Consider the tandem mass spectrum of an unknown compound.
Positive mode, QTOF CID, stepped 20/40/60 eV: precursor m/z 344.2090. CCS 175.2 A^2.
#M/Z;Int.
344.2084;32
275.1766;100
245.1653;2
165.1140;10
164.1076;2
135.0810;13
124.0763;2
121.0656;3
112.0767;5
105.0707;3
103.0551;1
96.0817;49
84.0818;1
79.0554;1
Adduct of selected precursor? [M+H]+. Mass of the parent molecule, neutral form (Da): 343.2008. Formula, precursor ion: C18H26N5O2+. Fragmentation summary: 275.1766 C16H23N2O2+; 165.1140 C8H13N4+; 135.0810 C9H11O+; 112.0767 C6H10NO+; 96.0817 C6H10N+. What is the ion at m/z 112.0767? C6H10NO+. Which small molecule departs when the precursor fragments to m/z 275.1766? C2H3N3. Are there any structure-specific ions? 121.0656 = methoxybenzyl. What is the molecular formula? C18H25N5O2. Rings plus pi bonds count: 9. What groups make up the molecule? amide, methoxy, tertiary amine, benzene ring, pyrrolidine. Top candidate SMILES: COc1ccc(CCNC(=O)CN2CCCC2Cn2cncn2)cc1.
